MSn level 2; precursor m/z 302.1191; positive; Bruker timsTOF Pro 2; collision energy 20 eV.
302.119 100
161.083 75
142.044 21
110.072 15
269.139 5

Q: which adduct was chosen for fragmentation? [M+H]+
neutral_monoisotopic_mass: 301.1110
Elemental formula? C13H15N7S
Identify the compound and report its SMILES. CCn1ncnc1CSc1nnc(-c2cccnc2)n1C
Annotated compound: 3-(5-{[(1-ethyl-1H-1,2,4-triazol-5-yl)methyl]sulfanyl}-4-methyl-4H-1,2,4-triazol-3-yl)pyridine
